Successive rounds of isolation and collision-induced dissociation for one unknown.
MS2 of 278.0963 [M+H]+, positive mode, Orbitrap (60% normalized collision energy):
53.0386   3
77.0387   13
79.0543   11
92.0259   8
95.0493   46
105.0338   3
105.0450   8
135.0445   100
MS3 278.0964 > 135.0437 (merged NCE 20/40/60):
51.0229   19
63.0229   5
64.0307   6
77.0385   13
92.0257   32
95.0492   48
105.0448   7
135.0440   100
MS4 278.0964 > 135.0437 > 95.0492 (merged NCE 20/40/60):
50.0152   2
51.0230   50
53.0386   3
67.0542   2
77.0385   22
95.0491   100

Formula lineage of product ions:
C13H16N3O2S+ -(C5H9N3S)-> C8H7O2+ -(C2O)-> C6H7O+
1. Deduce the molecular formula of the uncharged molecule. C13H15N3O2S
2. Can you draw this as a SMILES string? CCCc1nnc(NC(=O)c2ccccc2OC)s1
